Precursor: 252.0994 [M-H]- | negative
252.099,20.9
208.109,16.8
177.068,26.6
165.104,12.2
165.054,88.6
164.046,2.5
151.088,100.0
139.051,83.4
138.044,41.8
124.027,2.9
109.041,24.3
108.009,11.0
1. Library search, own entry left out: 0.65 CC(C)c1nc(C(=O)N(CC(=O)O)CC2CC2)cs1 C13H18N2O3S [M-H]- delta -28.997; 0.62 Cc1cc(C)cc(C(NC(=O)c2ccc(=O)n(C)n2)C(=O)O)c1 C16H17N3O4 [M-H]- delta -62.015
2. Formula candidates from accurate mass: C11H15N3O4 (+1.7 ppm), C9H17F2N3OS (+2.5 ppm), C14H14F3N (-4.6 ppm), C10H20ClNO4 (-5.6 ppm); 15 CHNOPSFCl formulas within 10 ppm
3. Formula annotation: C11H15N3O4
4. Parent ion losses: C2H5NO2 (glycine) to 177.068
5. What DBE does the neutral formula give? 6
6. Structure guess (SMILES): CC(C)C(NC(=O)c1ccc(=O)n(C)n1)C(=O)O
7. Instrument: Bruker timsTOF Pro 2
8. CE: 20 eV
9. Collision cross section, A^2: 162.4
